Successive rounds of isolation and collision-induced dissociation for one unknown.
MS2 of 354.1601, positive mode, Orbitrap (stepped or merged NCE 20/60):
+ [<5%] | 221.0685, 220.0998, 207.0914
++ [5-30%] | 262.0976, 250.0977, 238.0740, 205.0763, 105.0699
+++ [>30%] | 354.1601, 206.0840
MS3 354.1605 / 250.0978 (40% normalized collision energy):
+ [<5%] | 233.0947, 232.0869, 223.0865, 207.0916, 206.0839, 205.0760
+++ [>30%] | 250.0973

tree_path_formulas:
C23H20N3O+, minus C8H8 gives C15H12N3O+
The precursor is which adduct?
[M+H]+
What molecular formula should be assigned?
C23H19N3O
SMILES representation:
O=C(NCCc1ccccc1)c1cc(-c2cccnc2)nc2ccccc12
